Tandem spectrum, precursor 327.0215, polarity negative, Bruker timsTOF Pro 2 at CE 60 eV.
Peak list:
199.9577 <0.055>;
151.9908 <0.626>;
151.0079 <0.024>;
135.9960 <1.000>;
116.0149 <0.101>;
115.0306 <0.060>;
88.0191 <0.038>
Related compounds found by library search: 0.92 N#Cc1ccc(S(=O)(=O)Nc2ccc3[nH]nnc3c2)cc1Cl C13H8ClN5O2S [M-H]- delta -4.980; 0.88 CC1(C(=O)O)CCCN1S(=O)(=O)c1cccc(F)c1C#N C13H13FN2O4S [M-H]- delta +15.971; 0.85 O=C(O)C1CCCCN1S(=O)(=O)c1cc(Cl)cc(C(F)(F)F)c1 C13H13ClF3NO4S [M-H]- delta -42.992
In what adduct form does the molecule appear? [M-H]-
Neutral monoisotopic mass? 328.0285
Which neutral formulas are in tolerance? C13H13ClN2O4S (+1.0 ppm), C10H15F2N2O2PS2 (+2.2 ppm), C12H18Cl2O4S (-4.6 ppm), C13H16Cl2F2OS (+6.3 ppm); 112 CHNOPSFCl formulas within 10 ppm
Give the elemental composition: C13H13ClN2O4S
Main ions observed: 199.9577 C7H3ClNO2S-, 135.9960 C7H3ClN-
Structure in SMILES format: CC1CN(S(=O)(=O)c2ccc(C#N)c(Cl)c2)CC1C(=O)O
